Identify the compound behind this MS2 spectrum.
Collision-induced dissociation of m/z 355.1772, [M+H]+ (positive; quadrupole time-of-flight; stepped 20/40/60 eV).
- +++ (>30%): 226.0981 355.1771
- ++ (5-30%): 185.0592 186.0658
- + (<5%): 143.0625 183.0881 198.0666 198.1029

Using [M+H]+, the arithmetic 355.1772 - 1.0073 gives 354.1699 Da for M.
Within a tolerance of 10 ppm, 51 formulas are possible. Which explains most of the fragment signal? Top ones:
C12H22N10OS +0.1 ppm, 98%
C19H22N4O3 +2.1 ppm, 98%
C17H19FN8 -4.9 ppm, 98%
C19H22F4N2 -5.6 ppm, 98%
Coverage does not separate C19H22N4O3 from C17H19FN8; the formula is C19H22N4O3 (+2.1 ppm, RDBE 11).
The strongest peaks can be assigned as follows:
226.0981 C13H12N3O+, loss of C6H11NO2
186.0658 C10H8N3O+, loss of C9H15NO2
Structural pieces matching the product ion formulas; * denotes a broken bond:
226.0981 *C(=O)Nc1cc(-c2ccccc2)nn1C1CC1
186.0658 *C(=O)Nc1cc(-c2ccccc2)nn1*
Assigned: N'-(1-cyclopropyl-3-phenyl-1H-pyrazol-5-yl)-N-[(1r,3r)-3-(hydroxymethyl)cyclobutyl]ethanediamide / C19H22N4O3 / O=C(Nc1cc(-c2ccccc2)nn1C1CC1)C(=O)NC1CC(CO)C1
Chiral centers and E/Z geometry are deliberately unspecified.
